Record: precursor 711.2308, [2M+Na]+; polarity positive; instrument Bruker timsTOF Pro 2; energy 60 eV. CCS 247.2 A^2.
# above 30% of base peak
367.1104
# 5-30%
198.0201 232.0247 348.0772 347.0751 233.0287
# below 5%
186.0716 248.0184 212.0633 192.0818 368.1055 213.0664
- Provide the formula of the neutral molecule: C15H21FN2O4S
- What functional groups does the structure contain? sulfone, methoxy, urea, benzene ring, aryl fluoride
- Structure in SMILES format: COc1ccc(CN(C)C(=O)NCC2CCS(=O)(=O)C2)cc1F
